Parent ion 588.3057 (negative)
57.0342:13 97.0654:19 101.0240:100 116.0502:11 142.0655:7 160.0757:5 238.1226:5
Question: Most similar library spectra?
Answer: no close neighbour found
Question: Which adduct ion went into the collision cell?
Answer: [M-H]-
Question: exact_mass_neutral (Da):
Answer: 589.3152
Question: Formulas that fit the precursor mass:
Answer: C29H55Cl2F2NS2 (+1.5 ppm), C34H43N3O6 (-3.7 ppm), C25H45FN7O6P (-3.9 ppm); 153 CHNOPSFCl formulas within 5 ppm
Question: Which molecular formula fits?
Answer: C34H43N3O6
Question: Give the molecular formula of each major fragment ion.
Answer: 238.1226 C16H16NO-; 142.0655 C10H8N-; 116.0502 C8H6N-; 97.0654 C6H9O-
Question: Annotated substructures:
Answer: amide; lactam; ketone; alcohol; benzene ring; indole
Question: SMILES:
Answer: CC(=O)NC1CC(=O)C23C(=O)NC(Cc4c[nH]c5ccccc45)C2C(C)=C(C)C(O)C3C=CCC(C)C=C(C)C(O)C1O
Question: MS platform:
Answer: Orbitrap ID-X
Question: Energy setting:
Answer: 60% (normalized)
